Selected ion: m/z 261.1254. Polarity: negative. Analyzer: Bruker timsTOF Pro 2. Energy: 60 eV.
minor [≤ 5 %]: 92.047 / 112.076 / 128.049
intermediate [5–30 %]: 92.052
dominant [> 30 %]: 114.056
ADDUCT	[M-H]-
FORMULA	C14H18N2O3
PRECURSOR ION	C14H17N2O3-
SMILES	O=C(O)C1CCCN1C(=O)CCCc1ccccn1
